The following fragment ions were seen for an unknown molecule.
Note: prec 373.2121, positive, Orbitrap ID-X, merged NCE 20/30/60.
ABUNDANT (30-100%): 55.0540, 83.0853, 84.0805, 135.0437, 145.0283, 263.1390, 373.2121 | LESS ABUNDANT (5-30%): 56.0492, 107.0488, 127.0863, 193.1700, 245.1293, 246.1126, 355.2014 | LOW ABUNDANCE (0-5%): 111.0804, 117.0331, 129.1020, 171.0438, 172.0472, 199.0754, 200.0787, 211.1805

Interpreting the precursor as [M+H]+ gives M = 373.2121 - 1.0073, i.e. 372.2048 Da.
Within 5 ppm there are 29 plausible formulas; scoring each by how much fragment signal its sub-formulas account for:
C21H28N2O4 -0.2 ppm, 100%
C14H28N8O2S -2.1 ppm, 86%
C16H29ClN6O2 +2.1 ppm, 86%
Given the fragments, C21H28N2O4 is the most plausible formula (-0.2 ppm; RDBE 9).
Fragment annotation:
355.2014 C21H27N2O3+, loss of water (H2O)
263.1390 C14H19N2O3+, loss of C7H10O
246.1126 C14H16NO3+, loss of C7H13NO
193.1700 C12H21N2+, loss of C9H8O4
145.0283 C9H5O2+, loss of C12H24N2O2
135.0437 C8H7O2+, loss of C13H22N2O2
84.0805 C5H10N+, loss of C16H19NO4; tetrahydropyridinium (piperidine type)
83.0853 C6H11+, loss of C15H18N2O4
55.0540 C4H7+, loss of C17H22N2O4
Q: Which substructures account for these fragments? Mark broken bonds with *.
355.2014 *C(=O)c1ccc(CC(=O)N2CCC(NC(=O)C3CCCCC3)CC2)cc1
263.1390 *NC1CCN(C(=O)Cc2ccc(C(=O)O)cc2)CC1
246.1126 *C1CCN(C(=O)Cc2ccc(C(=O)O)cc2)CC1
145.0283 *C(=O)Cc1ccc(C(*)=O)cc1
Correct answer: C1CCC(C(=O)NC2CCN(C(=O)Cc3ccc(C(=O)O)cc3)CC2)CC1 with formula C21H28N2O4
